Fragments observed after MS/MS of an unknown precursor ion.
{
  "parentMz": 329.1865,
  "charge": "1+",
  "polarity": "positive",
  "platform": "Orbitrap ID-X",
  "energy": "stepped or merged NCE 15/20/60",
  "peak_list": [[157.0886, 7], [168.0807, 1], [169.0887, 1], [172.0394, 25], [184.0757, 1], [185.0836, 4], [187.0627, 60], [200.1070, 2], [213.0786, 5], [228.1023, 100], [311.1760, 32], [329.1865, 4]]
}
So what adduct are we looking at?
[M+H]+
Molecular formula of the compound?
C19H24N2O3
What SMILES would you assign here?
COc1ccc2c(c1)c(C(=O)NCC(O)C1CC1)c(C)n2C1CC1
